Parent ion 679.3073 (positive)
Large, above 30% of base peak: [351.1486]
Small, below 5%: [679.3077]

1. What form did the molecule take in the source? [2M+Na]+
2. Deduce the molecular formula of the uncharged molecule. C19H21FN2O2
3. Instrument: Bruker timsTOF Pro 2
4. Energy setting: 20 eV
5. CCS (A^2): 254.0
